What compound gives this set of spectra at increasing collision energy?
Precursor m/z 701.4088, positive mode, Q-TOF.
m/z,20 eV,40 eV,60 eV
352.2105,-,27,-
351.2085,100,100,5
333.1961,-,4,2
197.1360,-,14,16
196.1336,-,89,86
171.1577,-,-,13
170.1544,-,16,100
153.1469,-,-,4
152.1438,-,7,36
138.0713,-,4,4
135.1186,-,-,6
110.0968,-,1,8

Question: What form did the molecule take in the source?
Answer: [2M+H]+
Question: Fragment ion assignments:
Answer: 196.1336 C11H18NO2+; 170.1544 C10H20NO+; 152.1438 C10H18N+
Question: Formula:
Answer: C19H27FN2O3
Question: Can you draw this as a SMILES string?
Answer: O=C(NCc1ccc(CO)c(F)c1)N1CCC(C2CCCCO2)CC1
